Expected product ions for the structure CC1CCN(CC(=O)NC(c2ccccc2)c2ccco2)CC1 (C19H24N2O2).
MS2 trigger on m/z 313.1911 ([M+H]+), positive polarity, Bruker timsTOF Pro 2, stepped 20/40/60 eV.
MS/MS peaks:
112.1124 <25> C7H14N+
115.0545 <27>
127.0549 <113> C10H7+
128.0625 <309> C10H8+
129.0696 <158> C10H9+
157.0653 <1000> C11H9O+
313.1913 <44> C19H25N2O2+
CCS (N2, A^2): 182.3
